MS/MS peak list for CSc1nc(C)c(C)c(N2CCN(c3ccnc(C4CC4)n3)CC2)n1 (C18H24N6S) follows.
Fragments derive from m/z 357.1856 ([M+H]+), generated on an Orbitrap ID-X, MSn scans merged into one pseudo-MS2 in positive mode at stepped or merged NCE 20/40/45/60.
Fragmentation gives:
53.0386	8
66.0337	8
68.0494	12
69.0446	9
94.0650	10
95.0602	7
106.0524	11
119.0602	7
121.0758	7
126.0370	5
150.1024	31
162.1024	50
176.1181	18
180.0589	48
188.1181	56
192.0589	7
196.0902	80
206.0746	11
222.1059	100
357.1850	43
